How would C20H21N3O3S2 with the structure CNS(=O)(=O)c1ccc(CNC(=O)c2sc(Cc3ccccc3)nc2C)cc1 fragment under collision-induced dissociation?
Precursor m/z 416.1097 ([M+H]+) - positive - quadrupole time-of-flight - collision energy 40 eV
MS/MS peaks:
# s, >30%
112.022 [C5H6NS+]	120.081	216.048 [C12H10NOS+]
# m, 5-30%
182.097	188.053 [C11H10NS+]	190.069 [C11H12NS+]	218.047	321.106 [C19H17N2OS+]	337.101	416.110 [C20H22N3O3S2+]
# w, <5%
167.086	322.111 [C19H18N2OS+]
